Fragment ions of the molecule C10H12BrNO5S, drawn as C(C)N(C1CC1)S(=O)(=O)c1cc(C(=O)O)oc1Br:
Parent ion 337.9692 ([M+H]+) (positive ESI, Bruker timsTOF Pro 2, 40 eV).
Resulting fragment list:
70.0659  100 | 85.0890  22 | 112.0765  66 | 145.0497  20
CCS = 158.3
